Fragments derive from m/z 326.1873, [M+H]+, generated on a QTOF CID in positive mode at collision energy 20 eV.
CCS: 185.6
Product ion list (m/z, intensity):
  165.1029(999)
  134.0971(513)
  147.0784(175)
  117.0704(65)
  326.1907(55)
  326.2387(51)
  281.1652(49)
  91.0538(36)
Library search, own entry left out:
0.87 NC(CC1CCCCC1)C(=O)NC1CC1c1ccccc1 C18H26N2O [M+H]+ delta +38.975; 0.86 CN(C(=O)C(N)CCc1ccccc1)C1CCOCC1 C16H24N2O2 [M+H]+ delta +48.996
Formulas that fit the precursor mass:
C13H29Cl2N5 (+0.1 ppm), C14H26F3N3S (+0.2 ppm), C19H23N3O2 (+3.1 ppm), C11H28ClN7S (-4.7 ppm); 27 CHNOPSFCl formulas within 10 ppm
Provide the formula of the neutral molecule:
C19H23N3O2
Q: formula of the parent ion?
C19H24N3O2+
From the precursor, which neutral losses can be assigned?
CH3NO (formamide (or NH3 + CO)) to 281.1652
Any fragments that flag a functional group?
91.0538 = benzyl/tropylium
Inferred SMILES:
CNC(=O)c1ccc(NC(=O)C(N)CCc2ccccc2)c(C)c1
